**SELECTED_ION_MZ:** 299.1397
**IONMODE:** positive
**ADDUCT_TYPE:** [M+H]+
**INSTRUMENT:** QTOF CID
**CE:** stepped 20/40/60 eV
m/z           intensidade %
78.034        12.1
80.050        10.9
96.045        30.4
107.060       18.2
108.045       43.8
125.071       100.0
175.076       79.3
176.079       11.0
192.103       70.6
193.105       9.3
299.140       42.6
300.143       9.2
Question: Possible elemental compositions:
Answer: C9H20ClFN6O2 (+1.3 ppm), C17H18N2O3 (+2.3 ppm), C11H20F2N2O5 (-5.4 ppm), C12H24F2N2S2 (-8.3 ppm); 33 CHNOPSFCl formulas within 10 ppm
Question: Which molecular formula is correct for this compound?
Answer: C17H18N2O3
Question: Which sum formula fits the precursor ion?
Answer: C17H19N2O3+
Question: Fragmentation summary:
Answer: 192.103 C11H14NO2+, 175.076 C11H11O2+, 125.071 C6H9N2O+
Question: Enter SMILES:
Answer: O=C(NCc1ccc(O)nc1)c1ccc2c(c1O)CCCC2
